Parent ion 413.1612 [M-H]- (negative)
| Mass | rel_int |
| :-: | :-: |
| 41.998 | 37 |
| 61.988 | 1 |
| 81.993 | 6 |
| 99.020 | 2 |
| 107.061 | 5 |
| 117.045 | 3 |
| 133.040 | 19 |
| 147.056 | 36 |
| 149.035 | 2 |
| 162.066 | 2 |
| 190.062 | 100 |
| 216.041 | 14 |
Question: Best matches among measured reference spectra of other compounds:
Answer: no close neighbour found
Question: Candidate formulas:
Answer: C14H28F2N6O2S2 (+0.4 ppm), C22H24F2N4S (-1.2 ppm), C24H22N4O3 (-1.7 ppm); 73 CHNOPSFCl formulas within 5 ppm
Question: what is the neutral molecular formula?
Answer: C24H22N4O3
Question: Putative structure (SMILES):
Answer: N(Cc1cccc(-c2ccc(C)cc2)c1)C(=O)Nc1cccc(N2C(=O)CNC2=O)c1
Question: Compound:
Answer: 1-[3-(2,5-dioxoimidazolidin-1-yl)phenyl]-3-({4'-methyl-[1,1'-biphenyl]-3-yl}methyl)urea
Question: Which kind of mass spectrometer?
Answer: Orbitrap ID-X
Question: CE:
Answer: NCE 45
